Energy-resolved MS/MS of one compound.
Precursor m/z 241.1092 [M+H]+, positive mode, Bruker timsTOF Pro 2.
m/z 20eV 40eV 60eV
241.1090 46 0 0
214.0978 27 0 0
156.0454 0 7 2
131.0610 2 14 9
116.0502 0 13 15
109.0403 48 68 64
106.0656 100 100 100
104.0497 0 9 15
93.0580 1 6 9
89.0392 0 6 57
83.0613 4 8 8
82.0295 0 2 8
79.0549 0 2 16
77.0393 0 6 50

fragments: 214.0978 C12H12N3O+; 131.0610 C8H7N2+; 116.0502 C8H6N+; 109.0403 C5H5N2O+; 106.0656 C7H8N+; 104.0497 C7H6N+; 89.0392 C7H5+; 79.0549 C6H7+
formula: C13H12N4O
smiles: Cc1[nH]ncc1C(=O)Nc1ccc(CC#N)cc1
